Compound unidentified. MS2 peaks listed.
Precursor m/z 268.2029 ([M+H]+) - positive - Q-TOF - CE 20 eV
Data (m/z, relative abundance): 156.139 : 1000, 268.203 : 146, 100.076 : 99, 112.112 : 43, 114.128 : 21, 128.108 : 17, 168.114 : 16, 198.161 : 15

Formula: C14H25N3O2
Smiles: CCCc1nc(CN2CCCOC(C(C)C)C2)no1
Name: 2-(propan-2-yl)-4-[(5-propyl-1,2,4-oxadiazol-3-yl)methyl]-1,4-oxazepane
